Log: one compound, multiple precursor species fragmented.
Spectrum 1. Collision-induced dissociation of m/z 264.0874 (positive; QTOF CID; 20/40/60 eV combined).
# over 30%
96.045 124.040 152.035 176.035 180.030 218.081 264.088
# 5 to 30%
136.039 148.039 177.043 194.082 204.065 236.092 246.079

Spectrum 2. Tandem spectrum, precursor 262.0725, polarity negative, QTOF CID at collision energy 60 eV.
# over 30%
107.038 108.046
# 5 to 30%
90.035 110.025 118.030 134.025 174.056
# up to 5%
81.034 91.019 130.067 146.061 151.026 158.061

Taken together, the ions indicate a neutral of 263.0801 from 264.0874 as [M+H]+, 263.0798 from 262.0725 as [M-H]-.
1. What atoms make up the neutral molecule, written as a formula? C13H13NO5
2. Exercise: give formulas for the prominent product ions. from the [M+H]+ precursor, 218.081 C12H12NO3+; 180.030 C8H6NO4+; 152.035 C7H6NO3+; 124.040 C6H6NO2+; 96.045 C5H6NO+
3. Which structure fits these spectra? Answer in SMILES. CC1(C)CC(=O)N(c2ccc(C(=O)O)c(O)c2)C1=O
